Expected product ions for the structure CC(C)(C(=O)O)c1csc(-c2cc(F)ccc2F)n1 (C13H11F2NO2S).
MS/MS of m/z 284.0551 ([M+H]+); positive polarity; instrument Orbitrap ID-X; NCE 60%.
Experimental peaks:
[44.9793 : 7; 55.0541 : 11 [C4H7+]; 58.9948 : 29; 65.0384 : 100; 66.0462 : 3; 70.9948 : 13; 84.0026 : 5; 97.0105 : 14; 99.0261 : 24; 140.0305 : 3; 156.9917 : 4; 210.0184 : 8 [C10H6F2NS+]; 238.0495 : 56 [C12H10F2NS+]]
